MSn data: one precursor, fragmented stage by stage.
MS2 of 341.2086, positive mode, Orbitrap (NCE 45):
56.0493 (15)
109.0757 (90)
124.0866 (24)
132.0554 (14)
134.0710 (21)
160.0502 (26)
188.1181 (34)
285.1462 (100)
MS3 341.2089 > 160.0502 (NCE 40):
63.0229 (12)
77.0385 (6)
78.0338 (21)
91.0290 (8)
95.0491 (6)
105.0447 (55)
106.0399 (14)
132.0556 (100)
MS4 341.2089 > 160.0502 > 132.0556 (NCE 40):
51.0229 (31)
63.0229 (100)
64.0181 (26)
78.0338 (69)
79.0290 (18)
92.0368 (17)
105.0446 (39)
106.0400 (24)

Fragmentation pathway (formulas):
C18H25N6O+ -(C10H19N3)-> C8H6N3O+ -(CO)-> C7H6N3+
Q: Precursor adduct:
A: [M+H]+
Q: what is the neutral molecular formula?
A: C18H24N6O
Q: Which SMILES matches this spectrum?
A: CCC(C)n1ncc2c(C(=O)Nc3c(C)nn(C)c3C)cc(C)nc21
